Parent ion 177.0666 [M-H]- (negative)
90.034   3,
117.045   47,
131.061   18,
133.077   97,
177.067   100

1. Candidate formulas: C9H10N2O2 (-2.0 ppm), C4H11ClN6 (+2.8 ppm)
2. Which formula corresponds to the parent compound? C9H10N2O2
3. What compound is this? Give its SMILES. O=C(O)C1CCc2ncncc2C1
4. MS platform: Orbitrap ID-X
5. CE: NCE 20/30/60 merged
